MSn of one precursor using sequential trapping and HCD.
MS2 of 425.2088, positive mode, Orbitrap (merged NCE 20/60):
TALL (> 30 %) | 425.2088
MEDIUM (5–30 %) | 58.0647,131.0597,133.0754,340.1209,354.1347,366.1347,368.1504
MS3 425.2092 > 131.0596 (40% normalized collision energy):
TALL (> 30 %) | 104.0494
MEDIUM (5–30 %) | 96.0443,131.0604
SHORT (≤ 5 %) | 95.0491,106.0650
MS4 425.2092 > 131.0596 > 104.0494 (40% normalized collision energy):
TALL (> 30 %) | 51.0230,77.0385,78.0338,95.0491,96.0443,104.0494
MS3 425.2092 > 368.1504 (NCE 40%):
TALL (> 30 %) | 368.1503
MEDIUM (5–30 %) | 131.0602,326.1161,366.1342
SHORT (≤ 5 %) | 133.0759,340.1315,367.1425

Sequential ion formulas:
C25H25N6O+ -(C3H7N)-> C22H18N5O+
Precursor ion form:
[M+H]+
Which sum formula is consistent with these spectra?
C25H24N6O
Any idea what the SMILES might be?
CN1CCN(c2ccc3nc(-c4ccc5nc(-c6cccc(O)c6)[nH]c5c4)[nH]c3c2)CC1
Compound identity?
meta-Hoechst
